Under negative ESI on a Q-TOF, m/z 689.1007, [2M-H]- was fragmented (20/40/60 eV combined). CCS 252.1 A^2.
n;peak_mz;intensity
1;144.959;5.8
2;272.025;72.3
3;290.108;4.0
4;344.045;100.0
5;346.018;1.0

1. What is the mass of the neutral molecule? 345.0535
2. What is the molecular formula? C15H17Cl2NO4
3. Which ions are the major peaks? 344.045 C15H16Cl2NO4-, 272.025 C12H12Cl2NO2-
4. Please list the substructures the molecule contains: carboxylic acid, amide, benzene ring, aryl chloride
5. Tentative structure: C1(N(CCC(=O)O)C(=O)c2cccc(Cl)c2Cl)CCOCC1
